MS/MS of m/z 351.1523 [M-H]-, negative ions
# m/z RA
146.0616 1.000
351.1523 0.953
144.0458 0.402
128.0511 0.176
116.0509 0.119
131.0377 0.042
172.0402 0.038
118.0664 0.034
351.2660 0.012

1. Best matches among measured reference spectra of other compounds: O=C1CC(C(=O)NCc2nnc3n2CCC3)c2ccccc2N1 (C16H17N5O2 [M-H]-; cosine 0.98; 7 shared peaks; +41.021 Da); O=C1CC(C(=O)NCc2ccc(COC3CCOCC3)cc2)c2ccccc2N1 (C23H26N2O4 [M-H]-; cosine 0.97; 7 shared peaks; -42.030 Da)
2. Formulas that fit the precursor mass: C8H20F4N8O3 (+0.4 ppm), C14H21FN8S (+0.5 ppm), C18H22F2N2O3 (-0.8 ppm), C21H21FN2O2 (+2.5 ppm), C24H20N2O (+5.7 ppm); 57 CHNOPSFCl formulas within 10 ppm
3. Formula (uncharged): C21H21FN2O2
4. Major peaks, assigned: 146.0616 C9H8NO-; 144.0458 C9H6NO-; 131.0377 C8H5NO-; 128.0511 C9H6N-; 116.0509 C8H6N-
5. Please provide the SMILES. c1ccc2c(c1)NC(=O)C2CC(=O)NC1CCC(c2cccc(F)c2)C1
6. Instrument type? Bruker timsTOF Pro 2
7. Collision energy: 20/40/60 eV combined
8. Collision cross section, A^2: 187.3
